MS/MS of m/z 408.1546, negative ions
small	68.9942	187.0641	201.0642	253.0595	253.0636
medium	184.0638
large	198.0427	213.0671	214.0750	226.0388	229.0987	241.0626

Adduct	[M-H]-
Candidate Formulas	C13H28ClF3N5O2P (-0.6 ppm), C20H22F3N3O3 (+1.3 ppm), C12H24ClN9O5 (+7.3 ppm); 132 CHNOPSFCl formulas within 10 ppm
Formula	C20H22F3N3O3
Precursor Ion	C20H21F3N3O3-
Smiles	COc1cc(OC)cc(-c2cccc(NC(=O)C3CCN(CC(F)(F)F)C3)n2)c1
Instrument	Bruker timsTOF Pro 2
Collision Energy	60 eV
Ccs	199.6
